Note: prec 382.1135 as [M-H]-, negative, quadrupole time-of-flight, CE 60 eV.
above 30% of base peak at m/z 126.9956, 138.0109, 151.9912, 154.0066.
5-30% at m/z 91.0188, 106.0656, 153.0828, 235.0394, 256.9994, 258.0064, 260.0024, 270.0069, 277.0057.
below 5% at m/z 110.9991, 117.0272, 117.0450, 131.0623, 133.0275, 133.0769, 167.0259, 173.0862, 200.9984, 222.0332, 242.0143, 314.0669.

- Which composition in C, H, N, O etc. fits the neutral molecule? C18H20ClF2N3O2
- Best-matching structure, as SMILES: c1ccc2c(c1Cl)OCCC2NC(=O)c1cnn(CC(C)C)c1C(F)F
